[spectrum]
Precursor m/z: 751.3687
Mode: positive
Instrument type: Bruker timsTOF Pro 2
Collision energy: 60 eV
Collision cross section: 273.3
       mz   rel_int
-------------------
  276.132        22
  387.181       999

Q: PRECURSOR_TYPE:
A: [2M+Na]+
Q: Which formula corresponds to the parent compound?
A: C21H24N4O2
